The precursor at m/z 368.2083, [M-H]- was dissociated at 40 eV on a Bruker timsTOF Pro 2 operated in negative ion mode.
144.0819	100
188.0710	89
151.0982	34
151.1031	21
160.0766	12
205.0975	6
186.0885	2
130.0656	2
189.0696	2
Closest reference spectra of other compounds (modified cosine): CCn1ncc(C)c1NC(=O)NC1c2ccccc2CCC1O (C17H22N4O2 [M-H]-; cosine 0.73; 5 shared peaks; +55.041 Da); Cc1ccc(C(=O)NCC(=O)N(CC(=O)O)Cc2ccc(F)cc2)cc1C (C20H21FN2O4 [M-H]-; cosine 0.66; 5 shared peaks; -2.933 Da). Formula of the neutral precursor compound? C20H27N5O2. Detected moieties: amide, benzene ring, piperidine. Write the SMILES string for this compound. CCn1cnnc1C1CCN(C(=O)CNC(=O)c2cc(C)cc(C)c2)CC1.
